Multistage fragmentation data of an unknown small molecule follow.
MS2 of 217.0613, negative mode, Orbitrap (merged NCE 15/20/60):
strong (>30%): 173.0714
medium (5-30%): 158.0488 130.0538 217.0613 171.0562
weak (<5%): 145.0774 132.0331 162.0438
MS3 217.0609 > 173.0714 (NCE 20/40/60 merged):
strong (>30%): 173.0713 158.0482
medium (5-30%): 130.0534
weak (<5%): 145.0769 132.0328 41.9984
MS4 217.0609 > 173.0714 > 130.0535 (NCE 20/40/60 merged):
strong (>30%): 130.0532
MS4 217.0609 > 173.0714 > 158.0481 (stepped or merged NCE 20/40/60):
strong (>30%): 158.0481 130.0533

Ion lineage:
C11H9N2O3- -(CO2)-> C10H9N2O- -(C2H3O)-> C8H6N2-
C11H9N2O3- -(CO2)-> C10H9N2O- -(CH3)-> C9H6N2O-
1. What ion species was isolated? [M-H]-
2. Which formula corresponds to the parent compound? C11H10N2O3
3. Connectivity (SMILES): O=C(O)CCc1nc2ccccc2[nH]c1=O
